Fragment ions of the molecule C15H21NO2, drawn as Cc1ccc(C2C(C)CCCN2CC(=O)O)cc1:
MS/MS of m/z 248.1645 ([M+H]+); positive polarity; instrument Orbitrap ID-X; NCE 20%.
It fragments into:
81.0697:123 88.0391:24 105.0697:608 119.0854:32 131.0854:45 173.1324:203 202.1589:25 248.1642:999
